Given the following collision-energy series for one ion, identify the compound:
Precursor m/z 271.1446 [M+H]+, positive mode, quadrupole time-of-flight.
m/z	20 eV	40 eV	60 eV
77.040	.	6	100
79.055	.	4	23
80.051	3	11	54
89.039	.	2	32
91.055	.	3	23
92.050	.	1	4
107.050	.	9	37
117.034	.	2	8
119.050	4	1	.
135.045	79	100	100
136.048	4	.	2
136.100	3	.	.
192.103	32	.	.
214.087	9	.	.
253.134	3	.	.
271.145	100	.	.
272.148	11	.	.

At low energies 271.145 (C16H19N2O2+) dominates the spectrum; 135.045 (C8H7O2+) does so at high energies.
Q: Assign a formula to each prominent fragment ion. 192.103 C11H14NO2+; 135.045 C8H7O2+; 107.050 C7H7O+; 91.055 C7H7+; 89.039 C7H5+; 80.051 C5H6N+; 79.055 C6H7+; 77.040 C6H5+. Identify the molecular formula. C16H18N2O2. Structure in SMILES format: CCN(Cc1ccncc1)Cc1cccc(C(=O)O)c1.
